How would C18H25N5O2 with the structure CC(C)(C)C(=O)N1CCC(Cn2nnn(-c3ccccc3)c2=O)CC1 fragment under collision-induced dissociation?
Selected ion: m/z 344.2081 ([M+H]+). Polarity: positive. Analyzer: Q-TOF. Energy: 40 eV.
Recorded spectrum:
{"mz": [79.056, 96.082, 98.097, 139.088, 141.104, 147.057, 225.160, 243.126, 260.151], "relInt": [2, 17, 69, 3, 100, 4, 9, 4, 17]}
Ion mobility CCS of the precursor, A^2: 184.8
